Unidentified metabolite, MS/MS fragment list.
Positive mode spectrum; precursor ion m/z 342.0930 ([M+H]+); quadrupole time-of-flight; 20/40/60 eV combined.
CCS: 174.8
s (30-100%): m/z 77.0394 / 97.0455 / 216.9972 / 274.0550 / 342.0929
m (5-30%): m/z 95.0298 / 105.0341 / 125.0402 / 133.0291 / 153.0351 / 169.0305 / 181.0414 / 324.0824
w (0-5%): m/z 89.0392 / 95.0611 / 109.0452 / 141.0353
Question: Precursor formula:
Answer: C14H17FN3O4S+
Question: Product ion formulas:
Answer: 324.0824 C14H15FN3O3S+, 274.0550 C11H13FNO4S+, 216.9972 C8H6FO4S+, 153.0351 C8H6FO2+, 125.0402 C7H6FO+, 97.0455 C6H6F+, 95.0298 C6H4F+
Question: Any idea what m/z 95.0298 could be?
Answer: C6H4F+
Question: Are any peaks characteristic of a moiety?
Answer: 109.0452 = fluorobenzyl
Question: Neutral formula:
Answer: C14H16FN3O4S
Question: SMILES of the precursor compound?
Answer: Cc1cc(C(=O)O)c(F)c(S(=O)(=O)N(C)CCn2cccn2)c1
Question: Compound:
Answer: 2-fluoro-5-methyl-3-{methyl[2-(1H-pyrazol-1-yl)ethyl]sulfamoyl}benzoic acid
